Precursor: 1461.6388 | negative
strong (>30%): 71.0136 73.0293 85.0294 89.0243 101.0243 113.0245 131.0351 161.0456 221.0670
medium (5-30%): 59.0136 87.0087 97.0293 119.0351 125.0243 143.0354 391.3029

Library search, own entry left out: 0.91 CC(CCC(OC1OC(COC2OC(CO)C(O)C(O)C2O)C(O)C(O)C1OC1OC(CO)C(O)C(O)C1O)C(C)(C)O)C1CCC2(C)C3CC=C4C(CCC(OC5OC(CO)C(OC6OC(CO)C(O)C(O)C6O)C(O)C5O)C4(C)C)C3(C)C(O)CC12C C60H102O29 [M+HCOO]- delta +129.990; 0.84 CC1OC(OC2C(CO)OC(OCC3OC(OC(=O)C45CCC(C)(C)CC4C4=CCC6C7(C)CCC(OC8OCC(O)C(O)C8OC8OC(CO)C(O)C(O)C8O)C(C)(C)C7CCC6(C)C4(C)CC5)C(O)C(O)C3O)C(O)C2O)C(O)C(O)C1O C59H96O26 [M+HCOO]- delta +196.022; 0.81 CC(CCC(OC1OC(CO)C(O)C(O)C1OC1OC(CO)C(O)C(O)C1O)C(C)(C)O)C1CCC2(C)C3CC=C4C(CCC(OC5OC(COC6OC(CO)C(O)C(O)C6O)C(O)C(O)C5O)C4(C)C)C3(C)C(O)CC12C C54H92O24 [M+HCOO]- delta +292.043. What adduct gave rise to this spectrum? [M+HCOO]-. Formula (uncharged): C64H104O34. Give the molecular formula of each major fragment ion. 221.0670 C8H13O7-; 161.0456 C6H9O5-; 131.0351 C5H7O4-; 113.0245 C5H5O3-; 101.0243 C4H5O3-; 89.0243 C3H5O3-; 73.0293 C3H5O2-; 71.0136 C3H3O2-. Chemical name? Deapi-platycoside E. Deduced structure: CC1OC(OC2C(OC(=O)C34CCC(C)(C)CC3C3=CCC5C6(C)CC(O)C(OC7OC(COC8OC(COC9OC(CO)C(O)C(O)C9O)C(O)C(O)C8O)C(O)C(O)C7O)C(CO)(CO)C6CCC5(C)C3(C)CC4O)OCC(O)C2O)C(O)C(O)C1OC1OCC(O)C(O)C1O. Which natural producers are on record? Platycodon grandiflorus. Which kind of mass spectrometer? Orbitrap ID-X. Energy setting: NCE 15/20/60 merged.
